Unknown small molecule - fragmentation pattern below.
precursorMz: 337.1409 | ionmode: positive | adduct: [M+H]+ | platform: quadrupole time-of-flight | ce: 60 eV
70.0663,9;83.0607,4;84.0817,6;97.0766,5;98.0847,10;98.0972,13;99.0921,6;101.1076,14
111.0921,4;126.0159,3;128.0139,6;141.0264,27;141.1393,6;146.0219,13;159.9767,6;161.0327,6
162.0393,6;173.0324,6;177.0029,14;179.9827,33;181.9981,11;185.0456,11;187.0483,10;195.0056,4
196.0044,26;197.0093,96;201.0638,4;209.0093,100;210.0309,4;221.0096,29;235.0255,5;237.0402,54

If [M+H]+ is correct, the neutral compound is 337.1409 - 1.0073 = 336.1336 Da.
At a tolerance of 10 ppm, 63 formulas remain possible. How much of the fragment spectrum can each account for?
C14H20ClF3N4 +2.3 ppm, 89%
C12H17ClN10 +3.0 ppm, 74%
C12H16F4N6O +4.3 ppm, 80%
Checked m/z 179.9827 again - fits C6H2ClF3N+ under C14H20ClF3N4, nothing fits under C12H16F4N6O.
C14H20ClF3N4 is favoured by the fragmentation data (+2.3 ppm; RDBE 5).
Breaking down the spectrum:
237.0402 C9H9ClF3N2+, loss of C5H12N2
221.0096 C8H5ClF3N2+, loss of C6H16N2
209.0093 C7H5ClF3N2+, loss of C7H16N2
197.0093 C6H5ClF3N2+, loss of C8H16N2
179.9827 C6H2ClF3N+, loss of C8H19N3
177.0029 C6H4ClF2N2+, loss of C8H17FN2
141.0264 C6H3F2N2+, loss of C8H18ClFN2
Bond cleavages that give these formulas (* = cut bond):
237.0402 *C(C)CNc1ncc(C(F)(F)F)cc1Cl
221.0096 *C(*)CNc1ncc(C(F)(F)F)cc1Cl
209.0093 *CNc1ncc(C(F)(F)F)cc1Cl
197.0093 *Nc1ncc(C(F)(F)F)cc1Cl
Structure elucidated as CC(CNc1ncc(C(F)(F)F)cc1Cl)N1CCN(C)CC1; its formula is C14H20ClF3N4.
